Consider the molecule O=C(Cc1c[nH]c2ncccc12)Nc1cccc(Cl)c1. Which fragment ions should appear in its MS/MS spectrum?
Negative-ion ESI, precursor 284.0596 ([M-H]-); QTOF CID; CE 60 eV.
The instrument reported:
M/Z, Rel. Int.
117.046, 10
126.010, 25
129.046, 100
131.062, 11
151.004, 4
Collision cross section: 167.4
